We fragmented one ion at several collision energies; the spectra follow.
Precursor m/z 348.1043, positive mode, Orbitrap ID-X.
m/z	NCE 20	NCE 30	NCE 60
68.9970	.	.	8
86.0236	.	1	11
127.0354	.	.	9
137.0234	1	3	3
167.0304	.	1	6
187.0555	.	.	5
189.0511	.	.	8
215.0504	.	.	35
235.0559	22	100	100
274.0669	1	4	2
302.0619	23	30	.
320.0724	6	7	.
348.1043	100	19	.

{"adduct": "[M+H]+", "fragments": "302.0619 C16H10F2NO3+; 215.0504 C13H8FO2+; 86.0236 C3H4NO2+", "formula": "C18H15F2NO4", "smiles": "CCOC(=O)C1=C(N)Oc2cc(O)ccc2C1c1ccc(F)cc1F", "name": "ethyl 2-amino-4-(2,4-difluorophenyl)-7-hydroxy-4H-chromene-3-carboxylate"}
